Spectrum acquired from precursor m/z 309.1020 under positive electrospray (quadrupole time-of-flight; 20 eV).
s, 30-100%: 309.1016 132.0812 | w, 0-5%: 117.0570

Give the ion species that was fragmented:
[M+H]+
Give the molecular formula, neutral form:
C13H16N4O3S
What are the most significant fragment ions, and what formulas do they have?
132.0812 C9H10N+
What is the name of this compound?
3-amino-N-[(2,3-dihydro-1H-isoindol-5-yl)methyl]-5-methyl-1,2-oxazole-4-sulfonamide
Top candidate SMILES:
c12ccc(CNS(=O)(=O)c3c(N)noc3C)cc1CNC2
